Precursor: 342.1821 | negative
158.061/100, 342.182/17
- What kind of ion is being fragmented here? [M-H]-
- Molecular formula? C19H25N3O3
- Unsaturation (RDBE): 9
- What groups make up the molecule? amide, benzene ring, pyridine
- Give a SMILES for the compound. CCN(CC)C(=O)CCCNC(=O)Cc1cc2ccccc2c(=O)[nH]1
- Instrument: Orbitrap ID-X
- CE: NCE 20%
